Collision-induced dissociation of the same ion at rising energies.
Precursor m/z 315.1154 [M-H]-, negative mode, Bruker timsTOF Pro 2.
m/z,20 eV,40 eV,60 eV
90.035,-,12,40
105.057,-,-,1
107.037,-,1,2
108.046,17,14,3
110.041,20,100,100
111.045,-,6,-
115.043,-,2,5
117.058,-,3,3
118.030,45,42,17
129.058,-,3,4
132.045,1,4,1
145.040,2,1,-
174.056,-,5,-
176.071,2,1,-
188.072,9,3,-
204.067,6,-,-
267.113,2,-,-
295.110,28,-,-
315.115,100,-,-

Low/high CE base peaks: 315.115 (C17H16FN2O3-) / 110.041 (C6H5FN-).
1. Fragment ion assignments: 295.110 C17H15N2O3-, 118.030 C7H4NO-, 110.041 C6H5FN-, 90.035 C6H4N-
2. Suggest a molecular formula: C17H17FN2O3
3. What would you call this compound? methyl 3-({[(2-fluorophenyl)carbamoyl]methyl}amino)-4-methylbenzoate
4. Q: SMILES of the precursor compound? O=C(OC)c1ccc(C)c(NCC(=O)Nc2ccccc2F)c1
